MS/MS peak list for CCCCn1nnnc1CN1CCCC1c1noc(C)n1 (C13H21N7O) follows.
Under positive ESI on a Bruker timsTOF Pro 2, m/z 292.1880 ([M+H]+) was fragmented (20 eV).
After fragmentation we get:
- 166.0985 (100) "C8H12N3O+",
- 111.0925 (12) "C6H11N2+",
- 208.1561 (11) "C10H18N5+",
- 70.0656 (3) "C4H8N+",
- 124.0878 (2) "C6H10N3+"
CCS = 168.6
